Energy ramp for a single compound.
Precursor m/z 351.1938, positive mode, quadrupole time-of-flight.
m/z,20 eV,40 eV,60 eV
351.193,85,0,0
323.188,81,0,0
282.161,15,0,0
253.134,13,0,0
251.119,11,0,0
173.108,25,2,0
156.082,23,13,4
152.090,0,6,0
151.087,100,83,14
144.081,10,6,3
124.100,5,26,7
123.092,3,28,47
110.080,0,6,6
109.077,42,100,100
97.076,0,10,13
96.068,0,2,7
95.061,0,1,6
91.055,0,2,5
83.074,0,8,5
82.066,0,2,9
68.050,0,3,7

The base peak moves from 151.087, C8H11N2O+, at the lowest energy to 109.077, C6H9N2+, at the highest.
State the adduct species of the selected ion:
[M+H]+
Interpreted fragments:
151.087 C8H11N2O+; 124.100 C7H12N2+; 123.092 C7H11N2+; 109.077 C6H9N2+; 97.076 C5H9N2+
Determine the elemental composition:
C19H22N6O
Write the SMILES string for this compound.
Cc1nn(C)cc1CCC(=O)N1CC(n2cc(-c3ccccc3)nn2)C1
